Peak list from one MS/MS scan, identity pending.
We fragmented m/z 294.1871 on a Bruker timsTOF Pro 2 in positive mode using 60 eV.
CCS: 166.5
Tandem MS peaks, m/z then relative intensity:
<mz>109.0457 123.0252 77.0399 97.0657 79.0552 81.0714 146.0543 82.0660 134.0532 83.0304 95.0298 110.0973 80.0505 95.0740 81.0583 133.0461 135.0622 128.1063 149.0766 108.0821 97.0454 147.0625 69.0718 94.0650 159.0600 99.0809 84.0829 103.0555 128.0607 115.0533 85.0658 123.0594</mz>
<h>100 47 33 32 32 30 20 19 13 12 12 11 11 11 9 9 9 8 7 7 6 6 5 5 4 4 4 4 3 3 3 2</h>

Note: [M+H]+ assumed; M = 294.1871 - 1.0073 = 293.1798 Da.
Tolerance 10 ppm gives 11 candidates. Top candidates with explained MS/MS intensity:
C17H24FNO2 +2.4 ppm, 95%
C20H23NO +6.3 ppm, 55%
C10H21F2N7O +7.7 ppm, 60%
Formula C17H24FNO2 matches the most product ion signal (+2.4 ppm, 6 rings plus double bonds).
Fragment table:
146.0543 C10H7F+, loss of C7H18NO2
123.0252 C7H4FO+, loss of C10H21NO
109.0457 C7H6F+, loss of C10H19NO2; fluorobenzyl
97.0657 C6H9O+, loss of C11H16FNO
81.0714 C6H9+, loss of C11H16FNO2
Record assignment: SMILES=CC(NCC1CCOC1c1ccc(F)cc1)C1CCOC1; formula=C17H24FNO2
